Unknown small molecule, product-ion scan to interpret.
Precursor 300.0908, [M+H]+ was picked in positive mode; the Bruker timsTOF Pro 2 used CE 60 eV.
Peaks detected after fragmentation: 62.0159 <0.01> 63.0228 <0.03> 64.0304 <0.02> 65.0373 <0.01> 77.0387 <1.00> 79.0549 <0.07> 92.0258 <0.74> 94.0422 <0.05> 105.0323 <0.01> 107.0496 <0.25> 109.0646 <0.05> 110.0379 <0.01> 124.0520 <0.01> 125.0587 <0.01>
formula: C13H17NO5S
smiles: COc1cccc(OCC(=O)NC2CCS(=O)(=O)C2)c1
